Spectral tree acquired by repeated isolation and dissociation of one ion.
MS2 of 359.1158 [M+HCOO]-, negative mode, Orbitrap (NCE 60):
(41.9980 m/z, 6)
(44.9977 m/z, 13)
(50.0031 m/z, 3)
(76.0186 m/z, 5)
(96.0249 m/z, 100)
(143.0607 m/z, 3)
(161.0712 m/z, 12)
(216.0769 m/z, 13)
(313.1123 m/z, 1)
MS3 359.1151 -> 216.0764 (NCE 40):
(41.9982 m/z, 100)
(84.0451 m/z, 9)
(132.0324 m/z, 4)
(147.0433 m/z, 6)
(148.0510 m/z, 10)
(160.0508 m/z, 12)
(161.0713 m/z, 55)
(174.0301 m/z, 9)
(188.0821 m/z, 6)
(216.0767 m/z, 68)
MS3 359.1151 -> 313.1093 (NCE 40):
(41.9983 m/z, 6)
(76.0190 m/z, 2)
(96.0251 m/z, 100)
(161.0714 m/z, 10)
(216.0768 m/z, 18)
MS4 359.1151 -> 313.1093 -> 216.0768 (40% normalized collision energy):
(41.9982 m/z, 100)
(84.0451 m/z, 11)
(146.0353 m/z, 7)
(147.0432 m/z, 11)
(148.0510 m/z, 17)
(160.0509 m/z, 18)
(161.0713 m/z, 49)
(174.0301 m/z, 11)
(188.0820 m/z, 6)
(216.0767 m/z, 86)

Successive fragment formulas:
C17H16FN4O4- -(C6H6FNO2)-> C11H10N3O2-
C17H16FN4O4- -(CH2O2)-> C16H14FN4O2- -(C5H4FN)-> C11H10N3O2-
Q: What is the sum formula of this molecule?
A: C16H15FN4O2
Q: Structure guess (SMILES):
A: O=C(NCc1cncc(N2CCCC2=O)c1)c1cncc(F)c1
Q: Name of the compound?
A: 5-fluoro-N-{[5-(2-oxopyrrolidin-1-yl)pyridin-3-yl]methyl}pyridine-3-carboxamide
